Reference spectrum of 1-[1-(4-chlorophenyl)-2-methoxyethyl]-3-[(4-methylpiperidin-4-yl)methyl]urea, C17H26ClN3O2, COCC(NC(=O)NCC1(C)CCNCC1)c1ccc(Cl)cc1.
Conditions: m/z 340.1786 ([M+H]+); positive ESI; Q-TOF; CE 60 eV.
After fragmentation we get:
70.0656:15 77.0393:4 83.0863:21 84.0814:15 91.0550:13 95.0861:4 101.0392:13 102.0469:22 103.0545:11 105.0706:8 110.0966:13 112.1127:100 115.0544:4 116.0629:4 119.0489:6 134.0728:20 137.0158:28 139.0307:6 155.1184:61 169.0407:4
